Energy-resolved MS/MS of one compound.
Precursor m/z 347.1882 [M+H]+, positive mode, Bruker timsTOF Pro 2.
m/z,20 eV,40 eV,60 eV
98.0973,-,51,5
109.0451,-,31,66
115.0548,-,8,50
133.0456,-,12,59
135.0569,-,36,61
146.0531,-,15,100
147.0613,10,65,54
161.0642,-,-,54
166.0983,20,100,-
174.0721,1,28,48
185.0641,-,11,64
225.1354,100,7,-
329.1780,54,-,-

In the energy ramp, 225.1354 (C10H17N4O2+) starts as the base peak and 146.0531 (C10H7F+) ends as it.
1. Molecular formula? C18H23FN4O2
2. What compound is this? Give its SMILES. CC(C)CCn1cc(C(=O)N2CC(O)CC2c2cccc(F)c2)nn1
